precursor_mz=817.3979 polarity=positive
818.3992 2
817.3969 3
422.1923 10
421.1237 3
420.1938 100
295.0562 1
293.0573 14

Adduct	[2M+Na]+
Neutral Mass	397.2035
Formula	C19H31N3O4S
Smiles	CCC1CCC(C)N(C(=O)NCc2ccccc2S(=O)(=O)N(C)CCO)C1
Instrument	Bruker timsTOF Pro 2
Collision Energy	stepped 20/40/60 eV
Ccs	275.0
